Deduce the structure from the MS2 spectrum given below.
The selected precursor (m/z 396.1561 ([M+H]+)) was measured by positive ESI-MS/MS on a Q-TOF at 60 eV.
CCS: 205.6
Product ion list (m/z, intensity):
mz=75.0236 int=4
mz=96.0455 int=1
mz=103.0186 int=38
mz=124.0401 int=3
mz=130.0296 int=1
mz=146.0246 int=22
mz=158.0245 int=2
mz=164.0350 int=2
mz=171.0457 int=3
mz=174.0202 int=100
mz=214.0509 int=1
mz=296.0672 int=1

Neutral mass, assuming [M+H]+: 396.1561 - 1.0073 = 395.1488 Da.
The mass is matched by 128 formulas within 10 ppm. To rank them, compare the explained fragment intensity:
C21H21N3O5 +1.8 ppm, 100%
C19H26NO6P -2.4 ppm, 100%
C14H21N9O3S 0.0 ppm, 99%
C12H23F2N9S2 +0.6 ppm, 99%
Parsimony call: C21H21N3O5 (+1.8 ppm, RDBE 13) beats C19H26NO6P, which covers the fragments equally but needs more heteroatom kinds.
Product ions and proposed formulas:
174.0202 C9H4NO3+, loss of C12H18N2O2
146.0246 C8H4NO2+, loss of C13H18N2O3
124.0401 C6H6NO2+, loss of C15H16N2O3
103.0186 C7H3O+, loss of C14H19N3O4
75.0236 C6H3+, loss of C15H19N3O5
Substructures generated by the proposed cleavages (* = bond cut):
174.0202 *C(=O)c1ccc2c(c1)C(=O)N(*)C2=O
146.0246 *c1ccc2c(c1)C(=O)N(*)C2=O
124.0401 *CC1C(=O)NC(=O)C1C*
Annotation: O=C1NC(=O)C2CN(C(=O)c3ccc4c(c3)C(=O)N(C3CCCCC3)C4=O)CC12, C21H21N3O5
